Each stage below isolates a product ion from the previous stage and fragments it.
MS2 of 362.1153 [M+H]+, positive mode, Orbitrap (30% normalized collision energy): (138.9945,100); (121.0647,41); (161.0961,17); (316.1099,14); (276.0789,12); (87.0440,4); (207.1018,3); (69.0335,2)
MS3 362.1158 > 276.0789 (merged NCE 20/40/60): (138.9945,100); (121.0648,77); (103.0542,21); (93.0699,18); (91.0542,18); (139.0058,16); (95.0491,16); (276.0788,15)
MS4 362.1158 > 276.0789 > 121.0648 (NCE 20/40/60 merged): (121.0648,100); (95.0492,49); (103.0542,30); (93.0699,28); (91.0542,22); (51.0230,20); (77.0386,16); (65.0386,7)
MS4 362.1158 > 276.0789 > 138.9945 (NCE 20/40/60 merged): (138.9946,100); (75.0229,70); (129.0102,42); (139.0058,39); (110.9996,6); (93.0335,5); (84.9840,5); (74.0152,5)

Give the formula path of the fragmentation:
C19H21ClNO4+ -(C4H6O2)-> C15H15ClNO2+ -(C7H6ClNO)-> C8H9O+
C19H21ClNO4+ -(C4H6O2)-> C15H15ClNO2+ -(C8H11NO)-> C7H4ClO+
Which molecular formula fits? C19H20ClNO4
State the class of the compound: Benzenoids > Benzene and substituted derivatives > Phenoxyacetic acid derivatives
Connectivity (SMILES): CC(C)(Oc1ccc(CCNC(=O)c2ccc(Cl)cc2)cc1)C(=O)O
What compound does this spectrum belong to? bezafibrate
